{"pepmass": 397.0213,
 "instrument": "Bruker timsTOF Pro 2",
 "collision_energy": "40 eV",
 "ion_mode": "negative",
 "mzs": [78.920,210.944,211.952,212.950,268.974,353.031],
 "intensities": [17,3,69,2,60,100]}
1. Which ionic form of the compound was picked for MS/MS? [M-H]-
2. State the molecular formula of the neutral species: C16H16BrFN2O4
3. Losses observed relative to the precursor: CO2 (carbon dioxide) to 353.031
4. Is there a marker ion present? 78.920 = bromide
5. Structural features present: carboxylic acid, amide, benzene ring, indole, aryl fluoride, aryl bromide
6. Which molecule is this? 2-[1-(6-bromo-4-fluoro-1H-indol-2-yl)-N-(oxan-4-yl)formamido]acetic acid
7. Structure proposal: O=C(O)CN(C(=O)c1cc2c(F)cc(Br)cc2[nH]1)C1CCOCC1
